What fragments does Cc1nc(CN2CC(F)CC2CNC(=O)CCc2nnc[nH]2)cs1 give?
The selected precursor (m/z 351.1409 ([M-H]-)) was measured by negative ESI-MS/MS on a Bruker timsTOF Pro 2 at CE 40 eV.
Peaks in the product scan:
Ion m/z	Int.	annotation
94.0416	94	C4H4N3-
121.0514	21	C5H5N4-
122.0359	100	C5H4N3O-
139.0620	36	C5H7N4O-
152.0693	3	C6H8N4O-
165.0779	4	C7H9N4O-
329.1196	6
331.1343	20	C15H19N6OS-
